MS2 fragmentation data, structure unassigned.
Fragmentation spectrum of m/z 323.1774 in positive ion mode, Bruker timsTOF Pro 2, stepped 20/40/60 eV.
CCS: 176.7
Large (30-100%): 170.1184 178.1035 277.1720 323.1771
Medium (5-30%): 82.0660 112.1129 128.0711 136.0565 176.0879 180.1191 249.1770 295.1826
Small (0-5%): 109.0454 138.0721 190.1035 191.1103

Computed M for [M+H]+: 323.1774 - 1.0073 = 322.1701
Searched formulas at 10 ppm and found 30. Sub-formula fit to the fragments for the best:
C17H23FN2O3 +2.6 ppm, 99%
C17H26N2O2S -4.3 ppm, 72%
C15H20F2N6 -5.1 ppm, 80%
C10H20F2N8O2 +7.4 ppm, 94%
C12H26N4O4S +8.2 ppm, 72%
The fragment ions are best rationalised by C17H23FN2O3 (delta +2.6 ppm, RDBE 7).
Interpreting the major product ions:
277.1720 C16H22FN2O+, loss of formic acid (or H2O + CO) (CH2O2)
178.1035 C11H13FN+, loss of C6H11NO3
176.0879 C11H11FN+, loss of C6H13NO3
170.1184 C9H16NO2+, loss of C8H8FNO
136.0565 C8H7FN+, loss of C9H17NO3
Here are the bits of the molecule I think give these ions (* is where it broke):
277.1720 *CN(CCC)C1CCCN(c2cc(C)ccc2F)C1=O
170.1184 *CCCC(*)N(CCC)CC(=O)O
136.0565 *CN(*)c1cc(C)ccc1F
This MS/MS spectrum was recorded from C(CC)N(CC(=O)O)C1CCCN(c2cc(C)ccc2F)C1=O, which has the formula C17H23FN2O3.
